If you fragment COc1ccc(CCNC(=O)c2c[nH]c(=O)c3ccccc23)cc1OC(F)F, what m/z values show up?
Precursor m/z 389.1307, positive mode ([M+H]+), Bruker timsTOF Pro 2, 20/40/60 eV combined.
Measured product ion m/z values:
strong (>30%): 349.1192 172.0403 151.0763
medium (5-30%): 369.1243 91.0550 389.1317 144.0455 119.0500
